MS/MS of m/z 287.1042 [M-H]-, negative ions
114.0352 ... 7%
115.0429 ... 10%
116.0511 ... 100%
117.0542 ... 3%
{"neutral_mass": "288.1110", "candidate_formulas": "C7H18ClFN6O3 (+0.6 ppm), C15H16N2O4 (+1.6 ppm), C11H20F3O3P (+4.4 ppm), C15H16F4O (-7.8 ppm); 38 CHNOPSFCl formulas within 10 ppm", "formula": "C15H16N2O4", "fragments": "116.0511 C8H6N-; 115.0429 C8H5N-; 114.0352 C8H4N-", "smiles": "O=C(O)CC1CN(C(=O)c2cccc3cc[nH]c23)CCO1", "instrument": "Bruker timsTOF Pro 2", "collision_energy": "60 eV", "ccs": "162.9"}
